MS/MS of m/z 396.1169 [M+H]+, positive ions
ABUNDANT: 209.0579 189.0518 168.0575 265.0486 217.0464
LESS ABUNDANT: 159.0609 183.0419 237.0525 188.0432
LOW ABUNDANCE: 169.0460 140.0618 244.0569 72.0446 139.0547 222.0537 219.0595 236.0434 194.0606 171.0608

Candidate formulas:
C14H22ClN3O8 (+0.2 ppm), C18H16F3N3O4 (+0.8 ppm), C10H23FN3O10P (-2.2 ppm), C29H14FN (-3.6 ppm), C14H21NO12 (+8.2 ppm); 162 CHNOPSFCl formulas within 10 ppm
So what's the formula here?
C18H16F3N3O4
Give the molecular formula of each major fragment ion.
237.0525 C13H8F3O+, 217.0464 C13H7F2O+, 209.0579 C12H8F3+
In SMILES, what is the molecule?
NC(=O)NC(=O)CCNC(=O)c1cccc(Oc2cccc(C(F)(F)F)c2)c1
MS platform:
Bruker timsTOF Pro 2
Collision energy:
60 eV
CCS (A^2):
189.5
